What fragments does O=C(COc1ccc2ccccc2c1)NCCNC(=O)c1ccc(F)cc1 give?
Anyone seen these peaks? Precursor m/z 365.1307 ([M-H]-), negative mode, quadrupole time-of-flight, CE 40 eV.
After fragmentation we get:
(307.1261, 137) / (264.0823, 32) / (153.0363, 53) / (143.0508, 945) / (142.0667, 999)
(139.0207, 504) / (138.0355, 85) C7H5FNO- / (95.0307, 744) C6H4F-
Collision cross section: 178.3
